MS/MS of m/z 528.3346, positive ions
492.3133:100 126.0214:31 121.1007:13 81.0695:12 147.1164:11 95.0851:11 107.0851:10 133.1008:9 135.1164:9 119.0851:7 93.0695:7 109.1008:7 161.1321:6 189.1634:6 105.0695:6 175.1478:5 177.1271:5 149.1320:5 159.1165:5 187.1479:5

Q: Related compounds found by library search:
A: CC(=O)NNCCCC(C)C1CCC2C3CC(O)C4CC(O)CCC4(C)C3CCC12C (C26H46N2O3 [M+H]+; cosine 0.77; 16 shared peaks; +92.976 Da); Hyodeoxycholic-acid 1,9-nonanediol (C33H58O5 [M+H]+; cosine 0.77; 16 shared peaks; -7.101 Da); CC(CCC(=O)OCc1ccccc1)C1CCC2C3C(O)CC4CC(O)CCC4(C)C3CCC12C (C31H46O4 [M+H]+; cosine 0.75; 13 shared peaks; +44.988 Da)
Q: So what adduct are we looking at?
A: [M+H]+
Q: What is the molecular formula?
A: C28H49NO6S
Q: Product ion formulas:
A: 492.3133 C28H46NO4S+; 147.1164 C11H15+; 133.1008 C10H13+; 126.0214 C2H8NO3S+; 121.1007 C9H13+; 107.0851 C8H11+; 95.0851 C7H11+; 81.0695 C6H9+
Q: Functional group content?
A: amide, alcohol, sulfonic acid, steroid-type tetracycle
Q: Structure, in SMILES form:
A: CCC1C(O)C2C3CCC(C(C)CCC(=O)NCCS(=O)(=O)O)C3(C)CCC2C2(C)CCC(O)CC12
Q: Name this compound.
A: Tauro-Obeticholic acid
Q: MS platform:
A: Orbitrap ID-X
Q: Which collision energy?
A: merged NCE 15/20/60
